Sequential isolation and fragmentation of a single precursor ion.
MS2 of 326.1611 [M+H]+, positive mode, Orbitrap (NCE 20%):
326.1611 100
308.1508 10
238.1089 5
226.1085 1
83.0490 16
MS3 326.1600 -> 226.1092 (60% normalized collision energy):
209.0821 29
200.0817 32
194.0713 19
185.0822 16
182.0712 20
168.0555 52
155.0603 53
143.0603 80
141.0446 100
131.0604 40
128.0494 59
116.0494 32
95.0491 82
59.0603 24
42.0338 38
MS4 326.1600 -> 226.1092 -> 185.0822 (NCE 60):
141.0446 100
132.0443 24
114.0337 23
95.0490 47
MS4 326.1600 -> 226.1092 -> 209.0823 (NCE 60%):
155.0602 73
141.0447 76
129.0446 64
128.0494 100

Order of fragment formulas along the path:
C17H20N5O2+ -(C5H8O2)-> C12H12N5+ -(C2H3N)-> C10H9N4+
C17H20N5O2+ -(C5H8O2)-> C12H12N5+ -(H3N)-> C12H9N4+
Q: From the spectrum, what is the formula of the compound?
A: C17H19N5O2
Q: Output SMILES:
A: Cc1nc(NCC2(O)CCOC2)c2cnn(-c3ccccc3)c2n1
